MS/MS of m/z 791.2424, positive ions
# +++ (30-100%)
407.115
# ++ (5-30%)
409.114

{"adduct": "[2M+Na]+", "neutral_mass": "384.1256", "formula": "C19H20N4O3S", "instrument": "Bruker timsTOF Pro 2", "collision_energy": "20 eV", "ccs": "259.0"}
